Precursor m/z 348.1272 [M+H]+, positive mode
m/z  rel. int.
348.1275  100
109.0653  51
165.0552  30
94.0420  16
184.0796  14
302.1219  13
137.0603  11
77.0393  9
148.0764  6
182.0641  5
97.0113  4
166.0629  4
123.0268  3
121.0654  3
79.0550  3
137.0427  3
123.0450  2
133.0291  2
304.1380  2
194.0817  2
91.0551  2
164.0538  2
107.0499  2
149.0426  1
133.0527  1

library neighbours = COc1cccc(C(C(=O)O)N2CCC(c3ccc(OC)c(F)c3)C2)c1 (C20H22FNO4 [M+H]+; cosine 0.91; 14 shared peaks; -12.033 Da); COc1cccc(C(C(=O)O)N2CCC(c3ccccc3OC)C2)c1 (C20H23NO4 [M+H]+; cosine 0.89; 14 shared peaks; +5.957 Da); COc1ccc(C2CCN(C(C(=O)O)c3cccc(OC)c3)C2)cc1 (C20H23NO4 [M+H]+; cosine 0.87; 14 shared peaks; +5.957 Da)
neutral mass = 347.1191
candidate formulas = C13H24F3NO2S2 (-0.4 ppm), C13H16F3N5O3 (-1.7 ppm), C18H21NO4S (+2.3 ppm), C16H23F2NOS2 (+2.9 ppm); 71 CHNOPSFCl formulas within 10 ppm
formula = C18H21NO4S
diagnostic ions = 77.0393 = phenyl
rdbe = 9
groups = carboxylic acid; alcohol; methoxy; tertiary amine; benzene ring; pyrrolidine; thiophene
smiles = COc1cccc(C(C(=O)O)N2CC(CO)C(c3ccsc3)C2)c1
instrument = Bruker timsTOF Pro 2
collision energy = stepped 20/40/60 eV
ccs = 182.9
